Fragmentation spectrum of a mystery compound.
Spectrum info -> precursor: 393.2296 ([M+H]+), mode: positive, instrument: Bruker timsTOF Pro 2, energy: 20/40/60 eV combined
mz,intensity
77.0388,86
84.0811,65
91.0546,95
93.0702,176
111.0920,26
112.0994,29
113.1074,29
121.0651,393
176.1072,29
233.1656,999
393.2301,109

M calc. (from [M+H]+): 393.2296 - 1.0073 = 392.2223 Da
Formula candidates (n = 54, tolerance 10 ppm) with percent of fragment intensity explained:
C20H29FN4O3 -0.1 ppm, 100%
C21H33N2O3P -1.4 ppm, 100%
C23H28N4O2 +2.8 ppm, 100%
C18H29ClN8 +5.0 ppm, 100%
C23H28N4O2 and C18H29ClN8 explain the fragments about equally well. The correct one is C23H28N4O2 (+2.8 ppm, RDBE 12).
Product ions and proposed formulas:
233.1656 C14H21N2O+, loss of C9H8N2O
121.0651 C8H9O+, loss of C15H20N4O
93.0702 C7H9+, loss of C16H20N4O2
91.0546 C7H7+, loss of C16H22N4O2; benzyl/tropylium
84.0811 C5H10N+, loss of C18H19N3O2
77.0388 C6H5+, loss of C17H24N4O2; phenyl
Annotation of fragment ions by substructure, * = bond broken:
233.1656 *C(C)N1CCN(Cc2ccc(CO)cc2)CC1
121.0651 *Cc1ccc(CO)cc1
93.0702 *c1ccc(C)cc1
91.0546 *c1ccc(C)cc1
Output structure c1(C(C)N2CCN(Cc3ccc(CO)cc3)CC2)nc(-c2ccc(C)cc2)no1, formula C23H28N4O2.
